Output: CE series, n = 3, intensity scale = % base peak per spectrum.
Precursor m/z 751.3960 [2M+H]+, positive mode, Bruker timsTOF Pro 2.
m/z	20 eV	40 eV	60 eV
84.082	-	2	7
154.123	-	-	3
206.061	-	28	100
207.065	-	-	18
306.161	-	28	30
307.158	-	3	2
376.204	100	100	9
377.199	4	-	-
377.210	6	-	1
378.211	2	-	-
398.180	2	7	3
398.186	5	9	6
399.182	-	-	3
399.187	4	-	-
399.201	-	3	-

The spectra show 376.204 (C23H26N3O2+) as the strongest signal at low energy, with 206.061 (C14H8NO+) taking its place at high energy.
- Which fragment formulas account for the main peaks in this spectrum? 376.204 C23H26N3O2+, 306.161 C19H20N3O+, 206.061 C14H8NO+
- Which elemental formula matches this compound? C23H25N3O2
- Report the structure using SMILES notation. CC(C)C(=O)N1CCC(NC(=O)c2ccccc2-c2ccccc2C#N)CC1
